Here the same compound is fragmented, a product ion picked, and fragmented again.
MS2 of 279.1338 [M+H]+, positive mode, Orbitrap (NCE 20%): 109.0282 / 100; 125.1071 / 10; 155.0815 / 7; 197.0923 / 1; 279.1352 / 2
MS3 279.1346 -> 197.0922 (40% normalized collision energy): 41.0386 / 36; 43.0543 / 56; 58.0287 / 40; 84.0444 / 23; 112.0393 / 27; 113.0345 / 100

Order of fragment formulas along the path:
C14H19N2O4+ -(C5H6O)-> C9H13N2O3+
formula: C14H18N2O4
smiles: CCCN(C(=O)c1occc1C)C1CC(=O)N(C)C1=O
